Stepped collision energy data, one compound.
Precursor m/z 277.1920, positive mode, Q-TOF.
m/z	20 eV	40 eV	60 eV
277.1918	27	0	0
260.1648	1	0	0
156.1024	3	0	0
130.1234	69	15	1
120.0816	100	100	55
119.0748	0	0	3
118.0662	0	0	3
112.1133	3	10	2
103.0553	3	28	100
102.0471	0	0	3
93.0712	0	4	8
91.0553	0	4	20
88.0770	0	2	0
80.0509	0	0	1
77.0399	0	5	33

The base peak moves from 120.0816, C8H10N+, at the lowest energy to 103.0553, C8H7+, at the highest.
{"adduct": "[M+H]+", "fragments": "130.1234 C7H16NO+, 120.0816 C8H10N+, 103.0553 C8H7+, 91.0553 C7H7+, 77.0399 C6H5+", "formula": "C16H24N2O2", "smiles": "CCC1CN(C(=O)C(N)Cc2ccccc2)CC(C)O1", "name": "2-amino-1-(2-ethyl-6-methylmorpholin-4-yl)-3-phenylpropan-1-one"}
